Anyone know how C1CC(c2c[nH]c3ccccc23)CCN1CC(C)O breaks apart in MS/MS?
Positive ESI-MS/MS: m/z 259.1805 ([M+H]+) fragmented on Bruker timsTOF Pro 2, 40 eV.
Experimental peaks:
<peaks>
70.066/15 (C4H8N+)
72.082/12 (C4H10N+)
84.082/65 (C5H10N+)
86.061/13 (C4H8NO+)
88.076/14 (C4H10NO+)
98.097/38 (C6H12N+)
106.066/13 (C7H8N+)
115.055/23 (C9H7+)
124.112/20 (C8H14N+)
130.066/25 (C9H8N+)
142.066/81 (C10H8N+)
142.123/100 (C8H16NO+)
154.066/10 (C11H8N+)
155.073/13 (C11H9N+)
170.097/21 (C12H12N+)
184.112/11 (C13H14N+)
</peaks>
Ion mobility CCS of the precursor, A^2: 165.7
